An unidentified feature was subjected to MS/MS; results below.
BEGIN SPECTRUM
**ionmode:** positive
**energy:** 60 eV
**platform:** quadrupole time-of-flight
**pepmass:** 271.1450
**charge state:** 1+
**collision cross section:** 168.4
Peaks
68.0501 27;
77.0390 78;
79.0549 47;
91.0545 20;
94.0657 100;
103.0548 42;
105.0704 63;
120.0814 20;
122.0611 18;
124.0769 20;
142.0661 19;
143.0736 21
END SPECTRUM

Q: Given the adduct [M+H]+, what is the neutral mass? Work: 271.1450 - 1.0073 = 270.1377 Da.
A 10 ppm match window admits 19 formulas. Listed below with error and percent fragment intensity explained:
C13H19FN2O3 -0.9 ppm, 92%
C16H18N2O2 +3.3 ppm, 100%
C11H19ClN6 +6.5 ppm, 87%
C9H15FN8O +9.0 ppm, 100%
C13H22N2O2S -9.2 ppm, 92%
Rather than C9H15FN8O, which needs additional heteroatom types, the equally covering C16H18N2O2 is selected (+3.3 ppm, RDBE 9).
Peak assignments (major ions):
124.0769 C7H10NO+, loss of C9H9NO
122.0611 C7H8NO+, loss of C9H11NO
120.0814 C8H10N+, loss of C8H9NO2
105.0704 C8H9+, loss of C8H10N2O2
103.0548 C8H7+, loss of C8H12N2O2
94.0657 C6H8N+, loss of C10H11NO2
91.0545 C7H7+, loss of C9H12N2O2
77.0390 C6H5+, loss of C10H14N2O2; phenyl
68.0501 C4H6N+, loss of C12H13NO2
Fragments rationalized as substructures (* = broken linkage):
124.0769 *c1oc(C2CC2)nc1C
122.0611 *c1oc(C2CC2)nc1C
120.0814 *Nc1cccc(C)c1C
105.0704 *c1cccc(C)c1C
In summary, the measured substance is Cc1cccc(NC(=O)c2oc(C3CC3)nc2C)c1C, of composition C16H18N2O2.
